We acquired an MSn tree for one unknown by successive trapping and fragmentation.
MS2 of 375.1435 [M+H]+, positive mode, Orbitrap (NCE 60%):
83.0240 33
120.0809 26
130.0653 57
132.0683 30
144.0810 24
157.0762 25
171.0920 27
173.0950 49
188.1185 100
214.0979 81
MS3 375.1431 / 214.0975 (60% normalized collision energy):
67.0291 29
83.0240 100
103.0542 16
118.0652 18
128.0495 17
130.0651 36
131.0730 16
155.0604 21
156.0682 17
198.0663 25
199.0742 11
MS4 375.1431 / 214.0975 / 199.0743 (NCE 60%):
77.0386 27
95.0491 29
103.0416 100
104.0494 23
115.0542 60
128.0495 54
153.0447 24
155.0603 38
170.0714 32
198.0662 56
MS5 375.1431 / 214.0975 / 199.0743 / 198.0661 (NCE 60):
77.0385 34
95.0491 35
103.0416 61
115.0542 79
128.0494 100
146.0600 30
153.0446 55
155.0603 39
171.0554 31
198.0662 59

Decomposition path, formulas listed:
C19H18F3N4O+, minus C7H6F3N gives C12H12N3O+, minus CH3 gives C11H9N3O+, minus H gives C11H8N3O+
1. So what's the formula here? C19H17F3N4O
2. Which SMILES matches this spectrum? Cc1nn(C)c(NC(=O)NCc2cc(F)c(F)c(F)c2)c1-c1ccccc1
3. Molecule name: 3-(1,3-dimethyl-4-phenyl-1H-pyrazol-5-yl)-1-[(3,4,5-trifluorophenyl)methyl]urea
